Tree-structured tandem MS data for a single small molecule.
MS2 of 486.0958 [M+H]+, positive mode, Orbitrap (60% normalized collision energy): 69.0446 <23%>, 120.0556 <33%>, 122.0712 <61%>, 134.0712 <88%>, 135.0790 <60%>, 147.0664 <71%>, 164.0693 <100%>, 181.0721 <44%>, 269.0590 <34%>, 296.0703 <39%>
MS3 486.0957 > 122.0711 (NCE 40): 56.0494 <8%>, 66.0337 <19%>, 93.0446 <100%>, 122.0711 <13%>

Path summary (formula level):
C20H18Cl2N9O2+ -(C14H10Cl2N6O2)-> C6H8N3+
Write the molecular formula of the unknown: C20H17Cl2N9O2
So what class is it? Diazines / Pyrimidines and pyrimidine derivatives
Top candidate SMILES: Nc1nc(NCCNc2ncc(-n3ccnc3)c(-c3ccc(Cl)cc3Cl)n2)ccc1[N+](=O)[O-]
